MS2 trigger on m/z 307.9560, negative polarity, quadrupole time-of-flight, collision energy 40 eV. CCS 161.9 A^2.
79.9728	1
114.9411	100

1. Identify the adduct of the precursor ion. [M-H]-
2. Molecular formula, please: C10H9Cl2NO4S
3. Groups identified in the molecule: carboxylic acid; amide; morpholine; thiophene; aryl chloride
4. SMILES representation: O=C(O)C1CN(C(=O)c2cc(Cl)sc2Cl)CCO1
